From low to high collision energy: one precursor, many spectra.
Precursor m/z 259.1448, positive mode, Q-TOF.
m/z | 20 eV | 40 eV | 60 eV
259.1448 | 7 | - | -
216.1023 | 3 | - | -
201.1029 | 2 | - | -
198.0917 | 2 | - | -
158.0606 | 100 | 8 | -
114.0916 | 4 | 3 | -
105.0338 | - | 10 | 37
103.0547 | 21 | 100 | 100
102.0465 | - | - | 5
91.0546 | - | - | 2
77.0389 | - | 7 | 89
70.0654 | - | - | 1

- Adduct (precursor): [M+H]+
- Exercise: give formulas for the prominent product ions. 158.0606 C10H8NO+; 77.0389 C6H5+
- Formula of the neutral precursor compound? C15H18N2O2
- Identify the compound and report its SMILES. OCCN(Cc1ncc(-c2ccccc2)o1)C1CC1
- Molecule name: 2-{cyclopropyl[(5-phenyl-1,3-oxazol-2-yl)methyl]amino}ethan-1-ol
